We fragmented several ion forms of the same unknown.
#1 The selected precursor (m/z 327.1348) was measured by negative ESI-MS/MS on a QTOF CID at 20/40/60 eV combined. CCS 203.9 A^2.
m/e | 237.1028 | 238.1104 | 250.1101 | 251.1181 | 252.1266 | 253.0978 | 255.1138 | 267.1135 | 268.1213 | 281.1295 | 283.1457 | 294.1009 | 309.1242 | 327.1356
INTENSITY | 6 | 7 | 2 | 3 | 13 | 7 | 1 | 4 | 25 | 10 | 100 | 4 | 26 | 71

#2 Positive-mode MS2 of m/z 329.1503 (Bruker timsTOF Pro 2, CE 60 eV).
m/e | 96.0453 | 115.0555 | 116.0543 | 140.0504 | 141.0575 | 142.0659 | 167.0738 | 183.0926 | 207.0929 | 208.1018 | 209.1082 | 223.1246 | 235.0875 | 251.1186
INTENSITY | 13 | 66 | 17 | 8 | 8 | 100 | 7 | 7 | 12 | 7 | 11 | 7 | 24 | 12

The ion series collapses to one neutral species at 328.1421 from 327.1348 as [M-H]-; 328.1430 from 329.1503 as [M+H]+.
formula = C18H20N2O4
fragments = from the [M-H]- precursor, 309.1242 C18H17N2O3-; 283.1457 C17H19N2O2-; 281.1295 C17H17N2O2-; 268.1213 C16H16N2O2-; 253.0978 C15H13N2O2-
smiles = c1(CCC(=O)O)c(C)nc(C=Cc2cccc(COC)c2)[nH]c1=O
name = 3-(2-{2-[3-(methoxymethyl)phenyl]ethenyl}-4-methyl-6-oxo-1,6-dihydropyrimidin-5-yl)propanoic acid
